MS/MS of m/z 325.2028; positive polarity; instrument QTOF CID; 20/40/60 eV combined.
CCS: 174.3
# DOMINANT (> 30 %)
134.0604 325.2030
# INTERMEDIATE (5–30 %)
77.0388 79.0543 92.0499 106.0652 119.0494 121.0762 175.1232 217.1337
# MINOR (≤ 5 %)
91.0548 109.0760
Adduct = [M+H]+
Precursor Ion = C19H25N4O+
Fragments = 134.0604 C8H8NO+, 121.0762 C7H9N2+, 106.0652 C7H8N+
Formula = C19H24N4O
Rdbe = 10
Smiles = Cc1cccc(NCC2CCN(Cc3cccc(C(N)=O)c3)C2)n1
